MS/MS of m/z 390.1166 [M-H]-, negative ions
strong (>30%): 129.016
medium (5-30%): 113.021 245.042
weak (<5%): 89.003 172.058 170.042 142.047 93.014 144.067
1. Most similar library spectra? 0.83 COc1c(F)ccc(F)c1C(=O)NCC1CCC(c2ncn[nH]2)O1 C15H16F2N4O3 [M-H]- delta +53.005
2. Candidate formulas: C20H19F2NO5 (+1.9 ppm), C15H18ClN9O2 (-8.5 ppm), C18H21N3O5S (+9.4 ppm); 129 CHNOPSFCl formulas within 10 ppm
3. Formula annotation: C20H19F2NO5
4. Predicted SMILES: O=C(O)CC1CN(C(=O)C(Oc2ccc(F)c(F)c2)c2ccccc2)CCO1
5. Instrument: Bruker timsTOF Pro 2
6. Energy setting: 40 eV
7. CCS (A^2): 189.6
